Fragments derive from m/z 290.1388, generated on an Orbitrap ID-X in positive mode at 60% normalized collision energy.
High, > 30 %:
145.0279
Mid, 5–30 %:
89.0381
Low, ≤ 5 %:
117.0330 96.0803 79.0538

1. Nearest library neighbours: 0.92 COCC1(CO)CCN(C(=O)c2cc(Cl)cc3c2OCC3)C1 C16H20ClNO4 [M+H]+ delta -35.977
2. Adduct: [M+H]+
3. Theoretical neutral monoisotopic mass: 289.1314
4. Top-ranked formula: C16H19NO4
5. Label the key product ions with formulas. 145.0279 C9H5O2+; 117.0330 C8H5O+; 89.0381 C7H5+
6. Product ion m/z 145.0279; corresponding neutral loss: C7H15NO2
7. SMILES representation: COCC1(O)CCN(C(=O)c2coc3ccccc23)CC1
